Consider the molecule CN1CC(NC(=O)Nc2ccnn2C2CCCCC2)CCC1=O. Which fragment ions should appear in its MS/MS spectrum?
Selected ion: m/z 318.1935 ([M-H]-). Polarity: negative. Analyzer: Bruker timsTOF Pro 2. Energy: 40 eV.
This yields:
large:
82.0416 [C3H4N3-]
medium:
164.1198 [C9H14N3-]
CCS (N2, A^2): 185.5
